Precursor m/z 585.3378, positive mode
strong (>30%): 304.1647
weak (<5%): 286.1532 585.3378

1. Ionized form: [2M+Na]+
2. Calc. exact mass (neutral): 281.1739
3. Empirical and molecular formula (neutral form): C14H23N3O3
4. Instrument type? Bruker timsTOF Pro 2
5. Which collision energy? 20/40/60 eV combined
6. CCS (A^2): 252.8
